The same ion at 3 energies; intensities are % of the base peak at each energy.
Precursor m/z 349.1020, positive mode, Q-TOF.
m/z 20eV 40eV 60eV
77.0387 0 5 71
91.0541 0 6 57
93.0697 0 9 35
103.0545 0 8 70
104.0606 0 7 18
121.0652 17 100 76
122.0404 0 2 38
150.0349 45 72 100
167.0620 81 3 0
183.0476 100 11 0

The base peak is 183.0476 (C9H11O2S+) when the collision energy is low and 150.0349 (C8H5FNO+) when it is high.
Q: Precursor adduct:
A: [M+H]+
Q: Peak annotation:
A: 183.0476 C9H11O2S+, 167.0620 C8H8FN2O+, 150.0349 C8H5FNO+, 122.0404 C7H5FN+, 103.0545 C8H7+, 91.0541 C7H7+, 77.0387 C6H5+
Q: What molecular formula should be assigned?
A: C17H17FN2O3S
Q: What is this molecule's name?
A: [(6-fluoro-1,3-benzoxazol-2-yl)methyl][1-(4-methanesulfonylphenyl)ethyl]amine
Q: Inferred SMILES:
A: CC(NCc1nc2ccc(F)cc2o1)c1ccc(S(C)(=O)=O)cc1
